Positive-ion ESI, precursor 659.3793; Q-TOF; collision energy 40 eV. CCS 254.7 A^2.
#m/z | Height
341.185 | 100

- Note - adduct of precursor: [2M+Na]+
- Composition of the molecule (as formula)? C18H26N2O3
- Which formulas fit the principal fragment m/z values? 341.185 C18H26N2NaO3+
